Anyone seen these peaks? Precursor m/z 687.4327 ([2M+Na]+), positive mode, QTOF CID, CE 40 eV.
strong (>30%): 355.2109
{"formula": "C18H28N4O2", "rdbe": "7"}
